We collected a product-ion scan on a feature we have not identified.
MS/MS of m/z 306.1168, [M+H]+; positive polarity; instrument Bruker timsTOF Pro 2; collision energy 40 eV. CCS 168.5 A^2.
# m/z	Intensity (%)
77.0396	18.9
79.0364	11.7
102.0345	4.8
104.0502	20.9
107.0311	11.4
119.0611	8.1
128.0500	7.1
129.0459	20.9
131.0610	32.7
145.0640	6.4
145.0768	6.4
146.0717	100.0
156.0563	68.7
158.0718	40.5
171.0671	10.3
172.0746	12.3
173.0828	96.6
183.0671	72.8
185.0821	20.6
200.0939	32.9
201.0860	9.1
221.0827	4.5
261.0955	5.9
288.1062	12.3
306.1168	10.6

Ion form [M+H]+; neutral M computed as 306.1168 - 1.0073 = 305.1095.
Against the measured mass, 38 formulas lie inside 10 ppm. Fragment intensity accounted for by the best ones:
C14H13F2N5O +2.3 ppm, 86%
C17H12FN5 +6.1 ppm, 78%
C13H15N5O4 -9.4 ppm, 78%
m/z 288.1062 fits C14H12F2N5+ from C14H13F2N5O but has no sub-formula in C17H12FN5.
The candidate C14H13F2N5O wins on explained fragment intensity; error +2.3 ppm, RDBE 10.
Explained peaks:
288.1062 C14H12F2N5+, loss of water (H2O)
158.0718 C9H8N3+, loss of C5H6F2N2O
146.0717 C8H8N3+, loss of C6H6F2N2O
145.0768 C6H10FN2O+, loss of C8H4FN3
131.0610 C5H8FN2O+, loss of C9H6FN3
129.0459 C5H6FN2O+, loss of C9H8FN3
79.0364 C3H5F2+, loss of C11H9N5O
Fragment-to-structure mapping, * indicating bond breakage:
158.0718 *Cc1nncn1-c1ccccc1
146.0717 *c1nncn1-c1ccccc1
79.0364 *CCC(F)F
Answer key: 5-(3,3-difluoropropyl)-3-[(4-phenyl-4H-1,2,4-triazol-3-yl)methyl]-1,2,4-oxadiazole (C14H13F2N5O); SMILES c1(Cc2nncn2-c2ccccc2)noc(CCC(F)F)n1
